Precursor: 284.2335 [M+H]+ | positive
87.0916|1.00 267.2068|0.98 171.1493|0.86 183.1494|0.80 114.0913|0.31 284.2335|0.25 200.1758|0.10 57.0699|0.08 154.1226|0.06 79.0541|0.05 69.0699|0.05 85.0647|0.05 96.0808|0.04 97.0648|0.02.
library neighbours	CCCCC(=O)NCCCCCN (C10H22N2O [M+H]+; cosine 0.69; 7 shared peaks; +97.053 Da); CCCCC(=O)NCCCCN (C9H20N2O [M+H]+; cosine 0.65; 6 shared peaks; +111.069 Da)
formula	C15H29N3O2
fragments	267.2068 C15H27N2O2+; 183.1494 C10H19N2O+; 171.1493 C9H19N2O+; 114.0913 C6H12NO+; 87.0916 C4H11N2+
diagnostic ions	57.0699 = butyl cation
smiles	CC(C)CC(=O)N1CCN(C(=O)CCCCCN)CC1
instrument	Orbitrap ID-X
collision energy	30% (normalized)
